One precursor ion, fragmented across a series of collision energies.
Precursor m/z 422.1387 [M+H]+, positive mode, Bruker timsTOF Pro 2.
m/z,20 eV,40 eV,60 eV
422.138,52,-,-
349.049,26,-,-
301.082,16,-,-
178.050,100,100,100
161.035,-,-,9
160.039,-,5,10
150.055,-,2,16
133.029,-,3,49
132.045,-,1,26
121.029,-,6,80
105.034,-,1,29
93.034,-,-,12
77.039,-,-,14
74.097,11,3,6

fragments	349.049 C15H13N2O6S+; 178.050 C9H8NO3+; 150.055 C8H8NO2+; 133.029 C8H5O2+; 132.045 C8H6NO+; 121.029 C7H5O2+; 105.034 C7H5O+; 93.034 C6H5O+
formula	C19H23N3O6S
smiles	CCN(CC)S(=O)(=O)c1ccc(O)c(NC(=O)c2cccc(OCC(N)=O)c2)c1
